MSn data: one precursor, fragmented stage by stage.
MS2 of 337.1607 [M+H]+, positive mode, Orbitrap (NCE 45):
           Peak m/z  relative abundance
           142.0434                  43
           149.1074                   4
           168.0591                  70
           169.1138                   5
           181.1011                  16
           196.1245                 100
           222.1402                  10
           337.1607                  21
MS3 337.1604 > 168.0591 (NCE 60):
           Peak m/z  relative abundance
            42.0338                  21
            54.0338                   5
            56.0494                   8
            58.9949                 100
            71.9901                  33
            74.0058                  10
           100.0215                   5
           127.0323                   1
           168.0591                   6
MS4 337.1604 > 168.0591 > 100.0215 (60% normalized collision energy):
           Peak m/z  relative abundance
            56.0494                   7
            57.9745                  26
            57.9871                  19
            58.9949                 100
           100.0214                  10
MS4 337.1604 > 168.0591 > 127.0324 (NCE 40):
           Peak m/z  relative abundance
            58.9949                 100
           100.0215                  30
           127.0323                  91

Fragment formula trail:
C15H22FN6S+ -(C8H12FN3)-> C7H10N3S+ -(C2H3N)-> C5H7N2S+
Which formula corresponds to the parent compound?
C15H21FN6S
What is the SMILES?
Cc1nnc(N2CCN(c3ncnc(C(C)(C)C)c3F)CC2)s1
